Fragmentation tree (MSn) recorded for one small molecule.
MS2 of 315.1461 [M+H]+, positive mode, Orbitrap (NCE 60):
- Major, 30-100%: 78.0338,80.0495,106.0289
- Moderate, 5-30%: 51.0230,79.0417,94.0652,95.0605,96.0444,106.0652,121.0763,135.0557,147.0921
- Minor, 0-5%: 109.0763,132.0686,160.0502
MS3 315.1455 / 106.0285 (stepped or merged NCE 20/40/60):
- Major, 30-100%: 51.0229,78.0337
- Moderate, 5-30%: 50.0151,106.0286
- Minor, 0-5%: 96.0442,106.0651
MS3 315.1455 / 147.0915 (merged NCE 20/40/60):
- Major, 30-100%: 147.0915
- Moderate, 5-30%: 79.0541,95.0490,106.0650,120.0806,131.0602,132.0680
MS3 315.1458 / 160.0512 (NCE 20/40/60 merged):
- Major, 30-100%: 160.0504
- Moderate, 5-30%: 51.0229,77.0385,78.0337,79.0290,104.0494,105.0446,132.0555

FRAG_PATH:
C16H19N4O3+, minus C10H15N3O2 gives C6H4NO+
C16H19N4O3+, minus C7H8N2O3 gives C9H11N2+
Which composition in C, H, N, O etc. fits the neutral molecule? C16H18N4O3
Annotation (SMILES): Cn1cc(C2CC(C(=O)O)CN(C(=O)c3ccncc3)C2)cn1
